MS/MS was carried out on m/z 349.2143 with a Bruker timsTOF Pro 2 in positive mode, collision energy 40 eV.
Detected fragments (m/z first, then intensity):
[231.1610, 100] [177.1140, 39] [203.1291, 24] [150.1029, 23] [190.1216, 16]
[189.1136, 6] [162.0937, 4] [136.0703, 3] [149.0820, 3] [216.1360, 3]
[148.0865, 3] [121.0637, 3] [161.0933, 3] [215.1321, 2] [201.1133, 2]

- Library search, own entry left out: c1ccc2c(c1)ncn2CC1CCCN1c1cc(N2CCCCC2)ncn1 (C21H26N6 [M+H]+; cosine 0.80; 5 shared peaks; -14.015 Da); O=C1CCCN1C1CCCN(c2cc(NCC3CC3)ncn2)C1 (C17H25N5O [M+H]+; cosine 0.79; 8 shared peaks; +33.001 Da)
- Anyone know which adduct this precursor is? [M+H]+
- Monoisotopic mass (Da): 348.2062
- Possible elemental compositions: C22H27F3 (+1.5 ppm), C20H24N6 (+2.2 ppm), C19H29ClN4 (-3.0 ppm), C12H28N8O2S (+4.1 ppm); 31 CHNOPSFCl formulas within 10 ppm
- Neutral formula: C20H24N6
- Enter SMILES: C1(Cn2cnc3ccccc32)CCCN1c1cc(NCC2CC2)ncn1
